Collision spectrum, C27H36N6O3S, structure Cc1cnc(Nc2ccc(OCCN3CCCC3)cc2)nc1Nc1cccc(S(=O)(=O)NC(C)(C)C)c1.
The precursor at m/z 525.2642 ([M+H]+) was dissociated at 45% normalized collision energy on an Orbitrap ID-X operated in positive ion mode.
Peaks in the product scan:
peakList = {
    98.0960: (1000, "C6H12N+"),
    84.0804: (262, "C5H10N+"),
    56.0492: (44, "C3H6N+"),
    71.0726: (35, "C4H9N+"),
    70.0648: (34, "C4H8N+"),
    398.1285: 22
}
